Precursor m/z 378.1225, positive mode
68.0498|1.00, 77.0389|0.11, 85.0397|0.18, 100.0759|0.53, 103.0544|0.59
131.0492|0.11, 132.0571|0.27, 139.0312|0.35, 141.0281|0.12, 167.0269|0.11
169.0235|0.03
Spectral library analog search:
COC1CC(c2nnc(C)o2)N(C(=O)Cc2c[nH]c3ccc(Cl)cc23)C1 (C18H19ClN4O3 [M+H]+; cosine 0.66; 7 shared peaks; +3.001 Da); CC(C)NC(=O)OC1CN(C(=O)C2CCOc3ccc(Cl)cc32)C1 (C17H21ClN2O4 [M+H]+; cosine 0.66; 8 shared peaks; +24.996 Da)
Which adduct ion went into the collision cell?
[M+H]+
Which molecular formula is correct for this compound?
C18H20ClN3O4
What's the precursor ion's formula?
C18H21ClN3O4+
Assign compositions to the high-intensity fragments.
139.0312 C8H8Cl+, 103.0544 C8H7+, 100.0759 C5H10NO+, 85.0397 C3H5N2O+, 68.0498 C4H6N+
Fingerprint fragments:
77.0389 = phenyl
RDBE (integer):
10
Any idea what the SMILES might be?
c12ccc(Cl)cc1CC(C(=O)N1CC(OC)CC1c1nnc(C)o1)CO2
Instrument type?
Bruker timsTOF Pro 2
Which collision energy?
60 eV
CCS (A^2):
182.6
